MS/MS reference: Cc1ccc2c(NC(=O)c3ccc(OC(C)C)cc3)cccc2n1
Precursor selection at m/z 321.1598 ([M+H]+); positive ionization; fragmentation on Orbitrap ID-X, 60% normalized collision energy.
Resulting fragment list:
DOMINANT, > 30 %: [121.0281 / 159.0916 / 160.0757]
INTERMEDIATE, 5–30 %: [109.0757 / 110.0599 / 158.0837 / 170.0725 / 185.0963 / 279.1139]
MINOR, ≤ 5 %: [65.0383 / 105.0699 / 111.0437 / 153.0700 / 154.0773 / 155.0850 / 185.0708]
